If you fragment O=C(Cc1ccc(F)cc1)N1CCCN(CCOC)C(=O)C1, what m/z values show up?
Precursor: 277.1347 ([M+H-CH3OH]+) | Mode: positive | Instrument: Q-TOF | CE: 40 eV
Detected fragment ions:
m/z = 140.095; y = 100; annotation = C7H12N2O+ / m/z = 109.045; y = 65; annotation = C7H6F+ / m/z = 70.065; y = 10; annotation = C4H8N+ / m/z = 113.071; y = 8; annotation = C5H9N2O+ / m/z = 112.076; y = 8; annotation = C6H10NO+ / m/z = 125.072; y = 5 / m/z = 139.086; y = 5; annotation = C7H11N2O+ / m/z = 85.087; y = 3; annotation = C5H11N+
Collision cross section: 157.8
